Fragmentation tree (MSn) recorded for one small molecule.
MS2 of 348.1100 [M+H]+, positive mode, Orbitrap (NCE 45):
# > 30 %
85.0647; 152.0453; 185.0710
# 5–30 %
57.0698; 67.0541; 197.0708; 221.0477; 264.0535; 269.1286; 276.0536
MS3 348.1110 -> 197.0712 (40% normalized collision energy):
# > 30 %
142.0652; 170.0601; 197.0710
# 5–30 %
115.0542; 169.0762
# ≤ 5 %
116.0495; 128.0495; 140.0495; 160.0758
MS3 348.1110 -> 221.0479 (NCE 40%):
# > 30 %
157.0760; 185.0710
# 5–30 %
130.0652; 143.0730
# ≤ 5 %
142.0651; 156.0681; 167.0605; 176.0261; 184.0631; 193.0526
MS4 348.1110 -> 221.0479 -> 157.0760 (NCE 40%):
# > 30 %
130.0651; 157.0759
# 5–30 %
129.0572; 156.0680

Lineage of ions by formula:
C17H19ClN3O3+ -(C5H10ClNO2)-> C12H9N2O+
C17H19ClN3O3+ -(C6H9NO2)-> C11H10ClN2O+ -(CHClO)-> C10H9N2+
formula: C17H18ClN3O3
smiles: C12=C(CN(CC3CCCO3)C1=O)NC(=O)NC2c1ccccc1Cl
